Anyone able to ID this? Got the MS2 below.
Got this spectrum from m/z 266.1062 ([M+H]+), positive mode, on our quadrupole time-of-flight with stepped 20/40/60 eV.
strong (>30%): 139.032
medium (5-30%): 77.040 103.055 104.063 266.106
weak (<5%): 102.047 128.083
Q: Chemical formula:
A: C13H16ClN3O
Q: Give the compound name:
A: N-[(5-chloro-2-methylphenyl)methyl]-5-(propan-2-yl)-1,3,4-oxadiazol-2-amine
Q: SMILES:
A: Cc1ccc(Cl)cc1CNc1nnc(C(C)C)o1
